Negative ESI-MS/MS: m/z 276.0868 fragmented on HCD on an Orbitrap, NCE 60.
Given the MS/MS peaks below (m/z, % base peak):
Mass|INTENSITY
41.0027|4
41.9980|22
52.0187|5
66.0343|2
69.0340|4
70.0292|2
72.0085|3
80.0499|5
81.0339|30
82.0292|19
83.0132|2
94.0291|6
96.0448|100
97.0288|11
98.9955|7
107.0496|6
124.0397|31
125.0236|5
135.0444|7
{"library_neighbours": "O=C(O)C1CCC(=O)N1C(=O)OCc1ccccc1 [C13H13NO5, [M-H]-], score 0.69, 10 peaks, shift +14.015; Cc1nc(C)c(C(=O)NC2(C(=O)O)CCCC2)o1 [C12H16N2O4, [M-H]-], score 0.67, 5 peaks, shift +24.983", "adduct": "[M-H]-", "formula": "C14H15NO5", "smiles": "O=C1CCC(C(=O)O)N(C(=O)OCc2ccccc2)C1", "name": "1-((Benzyloxy)carbonyl)-5-oxopiperidine-2-carboxylic acid"}
